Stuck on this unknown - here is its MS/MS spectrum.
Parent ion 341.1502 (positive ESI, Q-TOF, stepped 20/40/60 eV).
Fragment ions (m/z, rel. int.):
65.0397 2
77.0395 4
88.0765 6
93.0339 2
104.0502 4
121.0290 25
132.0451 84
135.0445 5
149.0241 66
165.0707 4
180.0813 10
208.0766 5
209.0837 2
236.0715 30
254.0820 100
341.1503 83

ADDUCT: [M+H]+
DIAGNOSTIC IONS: 77.0395 = phenyl
FORMULA: C19H20N2O4
RDBE: 11
SMILES: O=C(O)c1cccc(C(=O)Nc2ccccc2CN2CCOCC2)c1
